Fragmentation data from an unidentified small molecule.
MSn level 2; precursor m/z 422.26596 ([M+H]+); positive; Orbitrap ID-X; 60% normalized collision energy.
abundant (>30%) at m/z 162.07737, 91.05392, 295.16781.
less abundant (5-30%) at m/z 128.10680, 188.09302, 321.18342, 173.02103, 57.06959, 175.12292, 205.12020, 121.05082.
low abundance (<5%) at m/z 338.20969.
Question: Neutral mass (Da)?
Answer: 421.2590
Question: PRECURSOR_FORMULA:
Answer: C23H32N7O+
Question: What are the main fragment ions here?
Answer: 321.18342 C18H21N6+; 295.16781 C16H19N6+; 188.09302 C9H10N5+; 175.12292 C11H15N2+; 162.07737 C7H8N5+; 128.10680 C7H14NO+; 91.05392 C7H7+; 57.06959 C4H9+
Question: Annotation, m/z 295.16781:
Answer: C16H19N6+
Question: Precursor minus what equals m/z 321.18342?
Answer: C5H11NO
Question: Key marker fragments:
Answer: 91.05392 = benzyl/tropylium, 57.06959 = butyl cation
Question: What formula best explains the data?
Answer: C23H31N7O
Question: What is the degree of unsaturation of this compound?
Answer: 12
Question: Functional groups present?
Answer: amide, tertiary amine, aniline nitrogen, benzene ring, piperazine, pyrazole, pyrimidine
Question: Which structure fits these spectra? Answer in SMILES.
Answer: CC(C)CC(=O)NCCn1ncc2c(N3CCN(Cc4ccccc4)CC3)ncnc21
